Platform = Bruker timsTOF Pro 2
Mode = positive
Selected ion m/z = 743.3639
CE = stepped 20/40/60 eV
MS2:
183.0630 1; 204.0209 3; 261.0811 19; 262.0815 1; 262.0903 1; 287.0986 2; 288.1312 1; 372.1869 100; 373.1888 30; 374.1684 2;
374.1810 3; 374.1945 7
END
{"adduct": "[2M+H]+", "neutral_mass": "371.1780", "formula": "C19H25N5OS", "fragments": "372.1869 C19H26N5OS+; 261.0811 C12H13N4OS+", "smiles": "O=C(c1csc(Nc2ccccn2)n1)N1CCCN(CC2CCC2)CC1", "name": "N-{4-[4-(cyclobutylmethyl)-1,4-diazepane-1-carbonyl]-1,3-thiazol-2-yl}pyridin-2-amine"}
